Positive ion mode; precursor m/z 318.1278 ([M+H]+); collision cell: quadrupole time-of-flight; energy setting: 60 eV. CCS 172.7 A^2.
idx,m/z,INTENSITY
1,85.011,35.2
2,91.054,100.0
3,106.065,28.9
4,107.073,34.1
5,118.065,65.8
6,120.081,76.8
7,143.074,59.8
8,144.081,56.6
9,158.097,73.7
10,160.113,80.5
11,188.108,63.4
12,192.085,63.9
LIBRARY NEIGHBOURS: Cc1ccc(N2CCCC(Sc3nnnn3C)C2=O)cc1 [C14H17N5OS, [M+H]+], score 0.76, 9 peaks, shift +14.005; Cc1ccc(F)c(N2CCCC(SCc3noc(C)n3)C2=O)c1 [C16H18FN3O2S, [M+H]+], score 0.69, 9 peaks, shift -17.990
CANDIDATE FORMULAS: C9H19N9S2 (+0.1 ppm), C11H22F2NO5P (+0.5 ppm), C16H19N3O2S (+2.3 ppm), C18H20ClNO2 (+7.1 ppm), C8H18ClF2N7O2 (+8.4 ppm); 50 CHNOPSFCl formulas within 10 ppm
FORMULA: C16H19N3O2S
FRAGMENTS: 160.113 C11H14N+; 158.097 C11H12N+; 120.081 C8H10N+; 118.065 C8H8N+; 91.054 C7H7+
RDBE: 9
NAME: 3-{[(5-methyl-1,2,4-oxadiazol-3-yl)methyl]sulfanyl}-1-(4-methylphenyl)piperidin-2-one
SMILES: Cc1ccc(N2CCCC(SCc3noc(C)n3)C2=O)cc1
